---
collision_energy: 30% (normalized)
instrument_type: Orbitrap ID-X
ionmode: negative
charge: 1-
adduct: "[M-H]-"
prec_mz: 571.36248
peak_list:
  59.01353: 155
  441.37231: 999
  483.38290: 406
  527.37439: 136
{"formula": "C34H52O7", "precursor_ion": "C34H51O7-", "fragments": "527.37439 C33H51O5-; 483.38290 C32H51O3-; 441.37231 C30H49O2-; 59.01353 C2H3O2-", "neutral_losses": "CO2 (carbon dioxide) to 527.37439", "diagnostic_ions": "59.01353 = acetate or sugar cross-ring ion", "rdbe": "9", "class": "Triterpenoids", "np_class": "Terpenoids; Triterpenoids", "smiles": "C=C(CCC(C)C1CCC2(C)C3=C(CC(O)C12C)C1(C)CCC(OC(=O)CC(=O)O)C(C)(C)C1CC3)C(C)C(=O)O", "reported_from": "Piptoporus betulinus"}
